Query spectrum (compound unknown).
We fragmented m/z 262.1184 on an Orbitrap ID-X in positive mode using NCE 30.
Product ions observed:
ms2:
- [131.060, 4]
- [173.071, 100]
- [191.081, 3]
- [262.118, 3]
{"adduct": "[M+H]+", "neutral_mass": "261.1113", "precursor_ion": "C13H16N3O3+", "fragments": "173.071 C10H9N2O+; 131.060 C8H7N2+", "formula": "C13H15N3O3", "rdbe": "8", "groups": "carboxylic acid, amide, benzene ring, imidazole", "smiles": "CC(NC(=O)CCc1nc2ccccc2[nH]1)C(=O)O"}
